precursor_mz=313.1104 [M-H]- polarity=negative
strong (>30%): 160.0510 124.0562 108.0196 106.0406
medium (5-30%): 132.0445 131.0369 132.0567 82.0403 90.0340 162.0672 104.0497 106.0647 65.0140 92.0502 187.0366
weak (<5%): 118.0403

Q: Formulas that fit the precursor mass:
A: C12H20F2O7 (-0.1 ppm), C9H23N4O4PS (-0.3 ppm), C16H15FN4O2 (-0.7 ppm), C9H15FN10S (-2.9 ppm); 46 CHNOPSFCl formulas within 10 ppm
Q: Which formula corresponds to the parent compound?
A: C16H15FN4O2
Q: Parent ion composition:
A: C16H14FN4O2-
Q: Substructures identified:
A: amide; benzene ring; pyrazole; pyrimidine; aryl fluoride
Q: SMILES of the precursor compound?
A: Cc1cc(F)ccc1NC(=O)Cc1c(C)[nH]c2ccnn2c1=O
Q: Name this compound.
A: N-(4-fluoro-2-methylphenyl)-2-{5-methyl-7-oxo-4H,7H-pyrazolo[1,5-a]pyrimidin-6-yl}acetamide
Q: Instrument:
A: Bruker timsTOF Pro 2
Q: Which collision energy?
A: 60 eV
Q: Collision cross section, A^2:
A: 181.8
